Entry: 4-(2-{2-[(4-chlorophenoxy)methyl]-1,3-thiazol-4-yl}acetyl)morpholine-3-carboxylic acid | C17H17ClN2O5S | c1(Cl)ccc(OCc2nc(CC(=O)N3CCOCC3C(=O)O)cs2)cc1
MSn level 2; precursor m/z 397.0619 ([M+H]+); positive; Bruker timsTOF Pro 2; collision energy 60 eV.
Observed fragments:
m/z	Rel. Int.	ion
70.996	4
77.040	3	C6H5+
84.003	6
84.045	4	C4H6NO+
85.053	3	C4H7NO+
86.061	58	C4H8NO+
110.006	53	C5H4NS+
111.014	100	C5H5NS+
113.016	7	C6H6Cl+
132.067	3	C5H10NO3+
138.001	4	C6H4NOS+
139.009	14
140.017	7	C6H6NOS+
141.011	13	C7H6ClO+
165.010	2
175.046	4	C10H9NS+
202.034	3	C11H8NOS+
203.041	4
204.022	3
210.014	4	C10H9ClNS+
